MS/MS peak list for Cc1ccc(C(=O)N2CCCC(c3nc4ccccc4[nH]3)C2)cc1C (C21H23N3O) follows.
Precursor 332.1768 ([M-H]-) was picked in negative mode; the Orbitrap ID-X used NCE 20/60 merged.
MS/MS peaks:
[41.9980: 3 = CNO-, 117.0452: 4 = C7H5N2-, 130.0529: 11 = C8H6N2-, 131.0607: 8 = C8H7N2-, 143.0607: 6 = C9H7N2-, 156.0685: 4 = C10H8N2-, 169.0763: 2 = C11H9N2-, 170.0715: 2 = C10H8N3-, 171.0919: 19 = C11H11N2-, 183.0918: 3 = C12H11N2-, 198.1027: 3 = C12H12N3-, 200.1183: 40 = C12H14N3-, 332.1766: 100 = C21H22N3O-]
